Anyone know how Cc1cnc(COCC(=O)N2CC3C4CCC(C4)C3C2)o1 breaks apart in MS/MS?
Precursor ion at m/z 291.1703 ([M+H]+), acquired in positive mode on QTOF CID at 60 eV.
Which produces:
W, up to 5%: 77.039, 91.055, 121.101, 136.112
M, 5 to 30%: 79.055, 93.070, 138.128, 150.128, 196.133
S, over 30%: 96.045
